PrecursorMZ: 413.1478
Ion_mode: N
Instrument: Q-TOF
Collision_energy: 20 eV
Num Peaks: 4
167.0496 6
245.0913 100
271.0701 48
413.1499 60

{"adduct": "[M-H]-", "candidate_formulas": "C13H28ClFN8S2 (0.0 ppm), C13H19F5N8O2 (-0.1 ppm), C23H21F3N2O2 (-1.1 ppm), C26H23FN2S (-3.7 ppm); 164 CHNOPSFCl formulas within 10 ppm", "formula": "C23H21F3N2O2", "fragments": "271.0701 C12H10F3N2O2-; 245.0913 C11H12F3N2O-; 167.0496 C12H7O-", "smiles": "CC(NC(=O)CNC(=O)Cc1cccc2ccccc12)c1cccc(C(F)(F)F)c1"}
